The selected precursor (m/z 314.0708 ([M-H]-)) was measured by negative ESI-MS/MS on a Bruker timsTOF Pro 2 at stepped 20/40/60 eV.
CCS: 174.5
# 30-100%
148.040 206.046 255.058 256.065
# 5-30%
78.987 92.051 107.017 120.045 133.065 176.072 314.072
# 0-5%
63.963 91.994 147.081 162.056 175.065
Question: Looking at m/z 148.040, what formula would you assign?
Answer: C8H6NO2-
Question: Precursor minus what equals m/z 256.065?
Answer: C2H2O2
Question: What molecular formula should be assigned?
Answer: C13H17NO6S
Question: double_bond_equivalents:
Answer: 6
Question: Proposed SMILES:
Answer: Cc1cc(OCC(=O)O)ccc1NC(=O)C(C)S(C)(=O)=O
